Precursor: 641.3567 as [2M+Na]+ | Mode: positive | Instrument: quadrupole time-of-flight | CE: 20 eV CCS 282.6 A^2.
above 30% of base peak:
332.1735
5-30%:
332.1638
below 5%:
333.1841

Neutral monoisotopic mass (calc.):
309.1841
Molecular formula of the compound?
C19H23N3O
Main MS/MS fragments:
332.1735 C19H23N3NaO+
